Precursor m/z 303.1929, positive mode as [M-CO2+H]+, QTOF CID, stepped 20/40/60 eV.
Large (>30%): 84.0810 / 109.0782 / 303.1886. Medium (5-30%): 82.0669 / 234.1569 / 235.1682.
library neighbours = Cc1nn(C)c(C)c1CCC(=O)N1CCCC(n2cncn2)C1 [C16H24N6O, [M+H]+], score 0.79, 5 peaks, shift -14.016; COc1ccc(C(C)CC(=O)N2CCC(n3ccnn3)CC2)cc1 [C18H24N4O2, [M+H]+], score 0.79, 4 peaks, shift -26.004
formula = C16H22N6O3
fragments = 84.0810 C5H10N+, 82.0669 C5H8N+
diagnostic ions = 84.0810 = tetrahydropyridinium (piperidine type)
smiles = Cc1nn(C)cc1CCC(=O)N1CCCC(n2cc(C(=O)O)nn2)C1
